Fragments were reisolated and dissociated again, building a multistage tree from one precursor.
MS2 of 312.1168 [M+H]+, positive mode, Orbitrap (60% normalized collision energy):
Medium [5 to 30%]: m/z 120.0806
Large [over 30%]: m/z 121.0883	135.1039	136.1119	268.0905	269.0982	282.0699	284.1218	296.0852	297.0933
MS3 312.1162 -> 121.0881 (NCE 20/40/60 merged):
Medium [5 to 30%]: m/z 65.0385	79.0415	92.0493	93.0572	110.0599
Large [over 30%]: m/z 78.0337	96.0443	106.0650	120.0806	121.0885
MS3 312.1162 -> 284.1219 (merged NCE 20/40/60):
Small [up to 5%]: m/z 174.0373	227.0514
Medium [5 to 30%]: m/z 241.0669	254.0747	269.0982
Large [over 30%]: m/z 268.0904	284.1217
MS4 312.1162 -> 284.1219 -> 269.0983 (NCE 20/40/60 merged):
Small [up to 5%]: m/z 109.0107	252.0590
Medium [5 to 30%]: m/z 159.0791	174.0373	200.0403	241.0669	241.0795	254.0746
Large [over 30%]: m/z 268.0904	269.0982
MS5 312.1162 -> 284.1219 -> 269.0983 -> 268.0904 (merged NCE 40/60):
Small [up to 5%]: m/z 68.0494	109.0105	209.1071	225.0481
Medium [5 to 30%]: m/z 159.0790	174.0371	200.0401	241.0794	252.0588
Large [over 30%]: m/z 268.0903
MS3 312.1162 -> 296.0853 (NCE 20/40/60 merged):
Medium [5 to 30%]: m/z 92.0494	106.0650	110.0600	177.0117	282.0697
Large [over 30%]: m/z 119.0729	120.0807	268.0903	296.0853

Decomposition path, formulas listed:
C17H18N3OS+ -(C9H7N2OS)-> C8H11N+
C17H18N3OS+ -(CO)-> C16H18N3S+ -(CH3)-> C15H15N3S+ -(H)-> C15H14N3S+
C17H18N3OS+ -(CH4)-> C16H14N3OS+
Question: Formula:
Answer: C17H17N3OS
Question: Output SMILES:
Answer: CC(C)(C)c1cc(C(=O)Nc2nc3ccccc3s2)ccn1
